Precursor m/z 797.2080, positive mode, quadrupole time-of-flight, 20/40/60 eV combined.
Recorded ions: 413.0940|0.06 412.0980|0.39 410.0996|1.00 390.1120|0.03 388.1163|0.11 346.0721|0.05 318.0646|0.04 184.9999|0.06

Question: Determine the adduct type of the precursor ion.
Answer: [2M+Na]+
Question: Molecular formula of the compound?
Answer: C18H18ClN5O3
Question: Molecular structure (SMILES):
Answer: COc1cc(C(=O)Nc2cccc(-n3cnnn3)c2)cc(Cl)c1OC(C)C
